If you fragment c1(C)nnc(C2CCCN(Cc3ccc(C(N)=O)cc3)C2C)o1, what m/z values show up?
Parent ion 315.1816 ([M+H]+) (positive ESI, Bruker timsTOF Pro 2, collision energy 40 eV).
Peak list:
77.039:2[C6H5+] 105.034:2[C7H5O+] 106.066:100[C7H8N+] 124.088:5[C6H10N3+] 134.061:75[C8H8NO+] 139.087:29[C7H11N2O+] 191.119:3[C11H15N2O+]
CCS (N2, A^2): 182.1
